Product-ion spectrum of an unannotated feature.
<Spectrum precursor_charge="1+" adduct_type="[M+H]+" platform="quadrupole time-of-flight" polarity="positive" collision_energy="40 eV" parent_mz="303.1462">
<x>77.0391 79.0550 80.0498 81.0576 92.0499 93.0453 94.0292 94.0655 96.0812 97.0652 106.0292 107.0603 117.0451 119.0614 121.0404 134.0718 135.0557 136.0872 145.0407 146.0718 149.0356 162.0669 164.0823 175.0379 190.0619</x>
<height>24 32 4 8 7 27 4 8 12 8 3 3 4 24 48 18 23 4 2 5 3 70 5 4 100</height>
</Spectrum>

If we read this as [M+H]+, the neutral should be 303.1462 - 1.0073 = 302.1389 Da.
Even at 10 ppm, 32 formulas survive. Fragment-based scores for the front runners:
C15H18N4O3 +3.4 ppm, 100%
C10H19ClN8O +6.3 ppm, 81%
C9H19N8O2P +6.8 ppm, 99%
C10H16F2N8O -8.6 ppm, 76%
Tie-break: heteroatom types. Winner C15H18N4O3 (+3.4 ppm, RDBE 9); runner-up C9H19N8O2P needs more element kinds.
Peak-by-peak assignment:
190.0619 C9H8N3O2+, loss of C6H11NO
162.0669 C8H8N3O+, loss of C7H11NO2
135.0557 C7H7N2O+, loss of C8H12N2O2
134.0718 C7H8N3+, loss of C8H11NO3
121.0404 C6H5N2O+, loss of C9H14N2O2
119.0614 C7H7N2+, loss of C8H12N2O3
93.0453 C5H5N2+, loss of C10H14N2O3
79.0550 C6H7+, loss of C9H12N4O3
77.0391 C6H5+, loss of C9H14N4O3
Candidate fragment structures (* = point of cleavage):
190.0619 *C(=O)Nc1cn(C)nc1-c1ccco1
162.0669 *Nc1cn(C)nc1-c1ccco1
121.0404 *NC(=O)N1CC2C(*)C2C1
All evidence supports C15H18N4O3 with the connectivity Cn1cc(NC(=O)N2CC3C(CO)C3C2)c(-c2ccco2)n1.
Note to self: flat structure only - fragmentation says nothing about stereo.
